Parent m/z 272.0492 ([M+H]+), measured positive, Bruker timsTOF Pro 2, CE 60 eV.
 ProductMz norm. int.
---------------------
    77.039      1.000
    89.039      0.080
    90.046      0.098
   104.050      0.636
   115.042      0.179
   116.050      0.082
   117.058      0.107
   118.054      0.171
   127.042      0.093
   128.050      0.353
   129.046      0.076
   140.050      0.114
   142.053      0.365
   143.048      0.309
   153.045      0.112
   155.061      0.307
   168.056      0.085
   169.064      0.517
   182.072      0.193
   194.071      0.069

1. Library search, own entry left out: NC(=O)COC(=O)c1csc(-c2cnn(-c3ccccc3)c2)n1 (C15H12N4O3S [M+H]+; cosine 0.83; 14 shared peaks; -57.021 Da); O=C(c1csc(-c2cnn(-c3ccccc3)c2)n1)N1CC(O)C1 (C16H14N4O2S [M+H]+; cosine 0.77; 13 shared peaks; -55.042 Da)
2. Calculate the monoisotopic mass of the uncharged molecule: 271.0415
3. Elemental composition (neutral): C13H9N3O2S
4. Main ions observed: 142.053 C9H6N2+, 128.050 C9H6N+, 127.042 C9H5N+, 77.039 C6H5+
5. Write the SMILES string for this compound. O=C(O)c1csc(-c2cnn(-c3ccccc3)c2)n1
6. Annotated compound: 2-(1-phenyl-1H-pyrazol-4-yl)-1,3-thiazole-4-carboxylic acid
